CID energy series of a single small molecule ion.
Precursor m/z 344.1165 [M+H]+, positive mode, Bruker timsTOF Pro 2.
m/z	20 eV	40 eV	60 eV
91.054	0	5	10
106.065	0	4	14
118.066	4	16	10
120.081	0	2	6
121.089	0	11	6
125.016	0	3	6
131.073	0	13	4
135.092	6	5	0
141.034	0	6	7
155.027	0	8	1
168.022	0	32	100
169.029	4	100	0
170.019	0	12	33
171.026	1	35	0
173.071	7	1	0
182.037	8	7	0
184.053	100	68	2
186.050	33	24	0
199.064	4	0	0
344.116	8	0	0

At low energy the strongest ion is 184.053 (C9H11ClNO+), but at high energy 168.022 (C8H7ClNO+) outgrows it.
Q: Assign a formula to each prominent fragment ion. 184.053 C9H11ClNO+, 168.022 C8H7ClNO+, 131.073 C9H9N+, 121.089 C8H11N+, 118.066 C8H8N+, 106.065 C7H8N+, 91.054 C7H7+
Anyone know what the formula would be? C18H18ClN3O2
Please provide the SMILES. COc1cc(Cl)c(C)cc1NCc1nc(-c2ccccc2C)no1
